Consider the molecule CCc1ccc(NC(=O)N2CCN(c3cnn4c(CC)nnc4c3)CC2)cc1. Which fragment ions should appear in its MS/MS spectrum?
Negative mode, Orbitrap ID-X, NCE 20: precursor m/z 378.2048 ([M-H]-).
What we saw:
moderate (5-30%): 134.0594,188.0936,257.1161,378.2053. intense (>30%): 204.1249,231.1360.
